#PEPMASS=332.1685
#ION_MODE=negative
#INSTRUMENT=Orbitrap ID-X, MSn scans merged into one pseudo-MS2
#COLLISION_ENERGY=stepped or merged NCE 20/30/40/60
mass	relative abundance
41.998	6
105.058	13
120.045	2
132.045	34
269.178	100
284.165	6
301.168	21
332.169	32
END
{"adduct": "[M-H]-", "neutral_mass": "333.1763", "formula": "C19H27NO2S", "smiles": "C[S+]([O-])Cc1cccc(NC(=O)C2CCC3CCCCC3C2)c1", "name": "N-[3-(methanesulfinylmethyl)phenyl]-decahydronaphthalene-2-carboxamide"}
